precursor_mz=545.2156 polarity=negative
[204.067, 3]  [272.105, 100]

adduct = [2M-H]-
formula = C14H15N3O3
fragments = 272.105 C14H14N3O3-
smiles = O=C(CCn1cccn1)NCc1cccc(C(=O)O)c1
name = 3-{[3-(1H-pyrazol-1-yl)propanamido]methyl}benzoic acid
instrument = Bruker timsTOF Pro 2
collision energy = 20 eV
ccs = 228.3
